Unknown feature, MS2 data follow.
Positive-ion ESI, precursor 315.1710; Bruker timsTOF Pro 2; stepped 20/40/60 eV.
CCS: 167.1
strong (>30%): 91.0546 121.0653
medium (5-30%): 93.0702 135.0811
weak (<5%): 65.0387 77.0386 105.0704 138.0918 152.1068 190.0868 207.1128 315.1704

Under [M+H]+, neutral M equals 315.1710 - 1.0073 = 314.1637 Da.
Even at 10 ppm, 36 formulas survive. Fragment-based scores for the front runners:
C11H22N8OS 0.0 ppm, 100%
C18H22N2O3 +2.2 ppm, 99%
C13H23ClN6O +4.9 ppm, 100%
C12H23N6O2P +5.5 ppm, 100%
C11H19FN8O2 +7.1 ppm, 100%
Coverage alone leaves C18H22N2O3 and C11H22N8OS tied. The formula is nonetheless C18H22N2O3 (+2.2 ppm, RDBE 9).
Taking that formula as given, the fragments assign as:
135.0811 C9H11O+, loss of C9H12N2O2
121.0653 C8H9O+, loss of C10H14N2O2; methoxybenzyl
93.0702 C7H9+, loss of C11H14N2O3
91.0546 C7H7+, loss of C11H16N2O3; benzyl/tropylium
65.0387 C5H5+, loss of C13H18N2O3
Possible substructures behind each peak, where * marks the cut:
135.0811 *CCc1ccc(OC)cc1
The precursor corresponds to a C18H22N2O3 species with structure COc1ccc(CCNC(=O)NCc2ccccc2OC)cc1.
